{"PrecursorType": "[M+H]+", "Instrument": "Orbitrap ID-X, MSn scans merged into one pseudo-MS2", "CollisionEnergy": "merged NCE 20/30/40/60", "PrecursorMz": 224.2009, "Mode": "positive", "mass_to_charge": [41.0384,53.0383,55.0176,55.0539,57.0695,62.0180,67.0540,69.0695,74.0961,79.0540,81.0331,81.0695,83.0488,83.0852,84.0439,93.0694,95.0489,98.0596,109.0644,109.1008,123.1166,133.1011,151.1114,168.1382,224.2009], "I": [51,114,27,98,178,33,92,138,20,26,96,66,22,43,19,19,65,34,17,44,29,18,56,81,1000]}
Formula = C14H25NO
Name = Pellitorine
Smiles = CCCCCC=CC=CC(=O)NCC(C)C
